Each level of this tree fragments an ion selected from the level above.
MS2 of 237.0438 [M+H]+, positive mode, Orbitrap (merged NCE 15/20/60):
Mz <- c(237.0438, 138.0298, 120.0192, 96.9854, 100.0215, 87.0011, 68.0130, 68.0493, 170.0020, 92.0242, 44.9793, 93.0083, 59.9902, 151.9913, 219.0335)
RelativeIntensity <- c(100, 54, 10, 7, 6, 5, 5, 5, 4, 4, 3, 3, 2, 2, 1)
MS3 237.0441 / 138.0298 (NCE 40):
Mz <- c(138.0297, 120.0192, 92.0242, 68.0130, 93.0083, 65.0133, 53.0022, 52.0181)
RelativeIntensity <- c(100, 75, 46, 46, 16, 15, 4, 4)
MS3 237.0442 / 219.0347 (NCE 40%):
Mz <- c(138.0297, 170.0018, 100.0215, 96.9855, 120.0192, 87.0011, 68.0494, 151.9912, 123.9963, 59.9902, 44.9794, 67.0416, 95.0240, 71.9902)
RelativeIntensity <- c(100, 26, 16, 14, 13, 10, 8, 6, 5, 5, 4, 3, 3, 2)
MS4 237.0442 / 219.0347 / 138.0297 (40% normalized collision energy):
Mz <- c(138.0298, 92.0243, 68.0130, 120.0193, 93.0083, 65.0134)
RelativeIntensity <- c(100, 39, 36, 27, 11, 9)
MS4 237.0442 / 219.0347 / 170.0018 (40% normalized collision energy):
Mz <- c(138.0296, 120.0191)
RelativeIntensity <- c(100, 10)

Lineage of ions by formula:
C9H9N4O2S+, minus H2O gives C9H7N4OS+
Q: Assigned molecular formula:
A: C9H8N4O2S
Q: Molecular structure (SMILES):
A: OC(=O)c1cn(-c2nc(C3CC3)ns2)cn1
Q: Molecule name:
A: 1-(3-cyclopropyl-1,2,4-thiadiazol-5-yl)-1H-imidazole-4-carboxylic acid
